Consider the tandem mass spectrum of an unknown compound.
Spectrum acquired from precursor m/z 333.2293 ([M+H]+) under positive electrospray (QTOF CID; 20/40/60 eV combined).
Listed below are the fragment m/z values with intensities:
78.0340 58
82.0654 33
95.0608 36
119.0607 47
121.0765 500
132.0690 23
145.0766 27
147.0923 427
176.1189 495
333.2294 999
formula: C18H28N4O2
smiles: CC1(NC(=O)CCN2CCN(c3ccccn3)CC2)CCOCC1
